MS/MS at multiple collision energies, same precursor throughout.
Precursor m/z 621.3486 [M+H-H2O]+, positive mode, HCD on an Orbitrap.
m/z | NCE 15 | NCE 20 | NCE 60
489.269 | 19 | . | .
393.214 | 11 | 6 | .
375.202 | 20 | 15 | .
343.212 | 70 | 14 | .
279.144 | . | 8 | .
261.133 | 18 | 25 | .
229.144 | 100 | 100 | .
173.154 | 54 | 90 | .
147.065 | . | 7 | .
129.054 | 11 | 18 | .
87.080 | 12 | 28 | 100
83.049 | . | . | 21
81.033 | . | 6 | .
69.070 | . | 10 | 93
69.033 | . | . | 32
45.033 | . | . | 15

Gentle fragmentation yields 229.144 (C12H21O4+) as the main ion, while stronger fragmentation makes 87.080 (C5H11O+) the main ion.
Q: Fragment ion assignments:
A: 489.269 C24H41O10+, 393.214 C18H33O9+, 375.202 C18H31O8+, 343.212 C18H31O6+, 261.133 C12H21O6+, 229.144 C12H21O4+, 173.154 C10H21O2+, 129.054 C6H9O3+
Q: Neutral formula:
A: C30H54O14
Q: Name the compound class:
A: Peptidomimetics / Depsipeptides
Q: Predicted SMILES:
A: CCC(C)C(O)C(=O)OC(C(=O)OC(C(=O)OC(C(=O)OCC(O)C(O)C(O)C(O)CO)C(C)CC)C(C)CC)C(C)CC
